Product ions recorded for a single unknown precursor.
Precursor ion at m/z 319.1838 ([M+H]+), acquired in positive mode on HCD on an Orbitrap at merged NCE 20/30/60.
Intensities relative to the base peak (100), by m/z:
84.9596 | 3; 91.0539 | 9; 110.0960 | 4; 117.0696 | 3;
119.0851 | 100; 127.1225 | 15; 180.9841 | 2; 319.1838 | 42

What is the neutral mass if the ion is [M+H]+? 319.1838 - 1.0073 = 318.1765 Da.
Taking C18H26N2OS from the 12 candidates at 5 ppm (-0.2 ppm error, RDBE 7).
With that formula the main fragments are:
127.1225 C7H15N2+, loss of C11H12OS
119.0851 C9H11+, loss of C9H16N2OS
110.0960 C7H12N+, loss of C11H15NOS
91.0539 C7H7+, loss of C11H20N2OS; benzyl/tropylium
Pretty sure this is N'-cycloheptylidene-2-[(3,5-dimethylbenzyl)sulfanyl]acetohydrazide, C18H26N2OS, SMILES Cc1cc(C)cc(CSCC(=O)NN=C2CCCCCC2)c1.
